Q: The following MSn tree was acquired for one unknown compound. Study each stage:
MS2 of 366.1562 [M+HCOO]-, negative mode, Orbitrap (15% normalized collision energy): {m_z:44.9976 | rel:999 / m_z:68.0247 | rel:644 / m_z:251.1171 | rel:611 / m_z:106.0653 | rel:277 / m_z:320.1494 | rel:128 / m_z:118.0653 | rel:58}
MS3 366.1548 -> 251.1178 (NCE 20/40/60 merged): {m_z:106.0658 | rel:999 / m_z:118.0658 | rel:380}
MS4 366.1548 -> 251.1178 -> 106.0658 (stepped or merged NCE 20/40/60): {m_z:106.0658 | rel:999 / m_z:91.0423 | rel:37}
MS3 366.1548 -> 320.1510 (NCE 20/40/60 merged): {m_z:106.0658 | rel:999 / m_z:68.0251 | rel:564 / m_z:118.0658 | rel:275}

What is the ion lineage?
C19H20N5O3- -(C3H5N3O2)-> C16H15N2O- -(C9H7NO)-> C7H8N-
C19H20N5O3- -(CH2O2)-> C18H18N5O-
Q: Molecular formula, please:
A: C18H19N5O
Q: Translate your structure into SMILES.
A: Cc1cccc(NC(=O)NC(Cn2nccn2)c2ccccc2)c1
